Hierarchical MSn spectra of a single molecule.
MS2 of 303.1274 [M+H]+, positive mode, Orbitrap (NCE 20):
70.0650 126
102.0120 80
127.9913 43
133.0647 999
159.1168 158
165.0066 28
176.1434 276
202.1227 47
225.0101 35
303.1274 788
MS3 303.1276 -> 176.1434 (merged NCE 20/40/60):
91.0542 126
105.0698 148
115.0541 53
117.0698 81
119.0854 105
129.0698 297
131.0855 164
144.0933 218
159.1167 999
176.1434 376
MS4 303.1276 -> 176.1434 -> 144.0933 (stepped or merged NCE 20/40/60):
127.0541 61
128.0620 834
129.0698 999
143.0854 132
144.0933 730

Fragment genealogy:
C15H19N4OS+ -(C3HN3OS)-> C12H18N+ -(CH6N)-> C11H12+
formula: C15H18N4OS
smiles: Cc1ccc(C)c(C2CCCN2C(=O)Nc2cnns2)c1
